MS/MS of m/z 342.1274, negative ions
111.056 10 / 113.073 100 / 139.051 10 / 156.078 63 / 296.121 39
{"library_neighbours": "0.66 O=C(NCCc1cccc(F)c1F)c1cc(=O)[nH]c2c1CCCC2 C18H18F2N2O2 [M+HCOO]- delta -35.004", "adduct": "[M+HCOO]-", "candidate_formulas": "C14H17F2N3O2 (+1.1 ppm), C7H14F3N9O (+6.2 ppm), C12H16F5N3 (+9.3 ppm); 24 CHNOPSFCl formulas within 10 ppm", "formula": "C14H17F2N3O2", "neutral_losses": "CH2O2 (formic acid from the adduct) to 296.121", "smiles": "O=C(CNC(=O)NCCc1cccc(F)c1F)NC1CC1", "name": "N-cyclopropyl-2-({[2-(2,3-difluorophenyl)ethyl]carbamoyl}amino)acetamide", "instrument": "Bruker timsTOF Pro 2", "collision_energy": "20/40/60 eV combined", "ccs": "175.6"}
